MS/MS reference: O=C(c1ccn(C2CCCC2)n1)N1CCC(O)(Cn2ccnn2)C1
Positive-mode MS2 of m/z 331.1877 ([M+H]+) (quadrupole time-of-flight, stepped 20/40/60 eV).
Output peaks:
| m/z | rel. int. | ion |
|---|---|---|
| 331.188 | 50 | C16H23N6O2+ |
| 303.182 | 3 |  |
| 204.113 | 4 | C11H14N3O+ |
| 163.087 | 48 | C9H11N2O+ |
| 136.050 | 2 | C6H6N3O+ |
| 95.024 | 100 | C4H3N2O+ |
| 82.065 | 7 | C5H8N+ |
